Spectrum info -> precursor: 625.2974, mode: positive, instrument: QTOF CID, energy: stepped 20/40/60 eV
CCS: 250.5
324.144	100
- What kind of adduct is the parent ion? [2M+Na]+
- Empirical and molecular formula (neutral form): C15H19N5O2
- What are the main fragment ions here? 324.144 C15H19N5NaO2+
